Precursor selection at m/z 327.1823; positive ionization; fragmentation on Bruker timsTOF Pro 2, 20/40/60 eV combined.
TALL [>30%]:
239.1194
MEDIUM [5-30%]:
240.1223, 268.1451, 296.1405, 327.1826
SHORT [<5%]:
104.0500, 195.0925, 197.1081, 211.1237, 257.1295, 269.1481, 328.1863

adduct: [M+H]+
formula: C18H22N4O2
smiles: CNC(=O)CNC(=O)c1nc(-c2ccccc2)n2c1CCCCC2
